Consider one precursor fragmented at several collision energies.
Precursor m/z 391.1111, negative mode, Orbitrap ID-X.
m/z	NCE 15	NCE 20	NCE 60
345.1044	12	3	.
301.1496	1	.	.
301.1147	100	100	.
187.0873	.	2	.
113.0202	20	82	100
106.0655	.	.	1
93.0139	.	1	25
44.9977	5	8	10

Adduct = [M+HCOO]-
Fragments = 345.1044 C18H15F2N2O3-, 301.1147 C17H15F2N2O-, 93.0139 C6H2F-
Formula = C18H16F2N2O3
Smiles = Cc1ccc(N2CC(CNC(=O)c3c(F)cccc3F)OC2=O)cc1
